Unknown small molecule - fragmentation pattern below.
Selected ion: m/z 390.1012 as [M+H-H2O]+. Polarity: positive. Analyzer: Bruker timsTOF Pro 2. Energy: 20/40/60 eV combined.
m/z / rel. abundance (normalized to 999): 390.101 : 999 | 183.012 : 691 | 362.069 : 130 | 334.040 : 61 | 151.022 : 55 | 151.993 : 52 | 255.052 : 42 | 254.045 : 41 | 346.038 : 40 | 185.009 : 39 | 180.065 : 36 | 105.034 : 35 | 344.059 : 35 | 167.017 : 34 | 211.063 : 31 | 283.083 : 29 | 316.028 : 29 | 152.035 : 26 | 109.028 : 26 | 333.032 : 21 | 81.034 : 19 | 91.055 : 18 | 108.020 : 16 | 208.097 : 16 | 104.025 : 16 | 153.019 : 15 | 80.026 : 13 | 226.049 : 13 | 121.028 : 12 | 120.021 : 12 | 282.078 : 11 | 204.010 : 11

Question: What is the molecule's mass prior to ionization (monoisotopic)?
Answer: 407.1039
Question: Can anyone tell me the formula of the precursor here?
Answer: C19H20NO6S+
Question: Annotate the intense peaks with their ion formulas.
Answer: 362.069 C17H16NO6S+; 346.038 C16H12NO6S+; 334.040 C15H12NO6S+; 183.012 C8H7O3S+; 151.993 C7H4O2S+
Question: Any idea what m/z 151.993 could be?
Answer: C7H4O2S+
Question: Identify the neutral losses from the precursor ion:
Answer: C2H4 (ethylene) to 362.069
Question: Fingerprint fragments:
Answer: 105.034 = benzoyl
Question: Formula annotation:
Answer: C19H21NO7S
Question: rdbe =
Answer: 10
Question: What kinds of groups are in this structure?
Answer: carboxylic acid, amide, sulfone, benzene ring
Question: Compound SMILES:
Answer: CCOc1cc(NC(=O)c2ccccc2S(C)(=O)=O)c(C(=O)O)cc1OCC
